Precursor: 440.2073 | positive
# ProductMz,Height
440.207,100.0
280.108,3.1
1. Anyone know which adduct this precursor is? [M+H]+
2. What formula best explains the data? C26H25N5O2
3. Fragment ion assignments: 280.108 C16H14N3O2+
4. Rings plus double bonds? 17
5. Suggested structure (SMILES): O=C(NCCc1c[nH]c2ccccc12)C1CCN(c2ncnc3c2oc2ccccc23)CC1
6. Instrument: Orbitrap ID-X
7. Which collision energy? NCE 20
